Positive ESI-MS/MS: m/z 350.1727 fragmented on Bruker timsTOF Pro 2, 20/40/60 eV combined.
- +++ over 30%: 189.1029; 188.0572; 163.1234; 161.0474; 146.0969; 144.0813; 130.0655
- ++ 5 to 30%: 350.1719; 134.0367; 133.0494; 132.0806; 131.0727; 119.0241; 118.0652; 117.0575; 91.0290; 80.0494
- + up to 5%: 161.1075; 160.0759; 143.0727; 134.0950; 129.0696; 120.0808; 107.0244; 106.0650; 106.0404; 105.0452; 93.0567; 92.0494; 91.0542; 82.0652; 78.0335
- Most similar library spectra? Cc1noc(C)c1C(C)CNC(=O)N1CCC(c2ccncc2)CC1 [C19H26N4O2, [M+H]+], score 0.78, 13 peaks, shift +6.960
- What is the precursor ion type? [M+H]+
- Formula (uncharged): C18H19N7O
- Which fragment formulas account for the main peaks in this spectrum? 189.1029 C11H13N2O+, 188.0572 C8H6N5O+, 163.1234 C10H15N2+, 146.0969 C10H12N+, 144.0813 C10H10N+, 131.0727 C9H9N+, 130.0655 C9H8N+, 118.0652 C8H8N+
- Propose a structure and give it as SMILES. O=C(Nc1cccnc1-n1cncn1)N1CCC(c2ccncc2)CC1
